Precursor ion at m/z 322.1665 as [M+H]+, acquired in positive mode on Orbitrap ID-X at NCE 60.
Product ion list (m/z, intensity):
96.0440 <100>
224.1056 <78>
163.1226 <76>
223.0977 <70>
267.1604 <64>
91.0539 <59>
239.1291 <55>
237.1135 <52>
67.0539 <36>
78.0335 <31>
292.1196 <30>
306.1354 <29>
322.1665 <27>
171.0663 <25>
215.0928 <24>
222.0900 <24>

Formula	C18H19N5O
Smiles	CC(C)c1cc(C(=O)NC2CC2)nc2cc(-c3ccccn3)nn12
Name	N-CYCLOPROPYL-7-(PROPAN-2-YL)-2-(PYRIDIN-2-YL)PYRAZOLO[1,5-A]PYRIMIDINE-5-CARBOXAMIDE
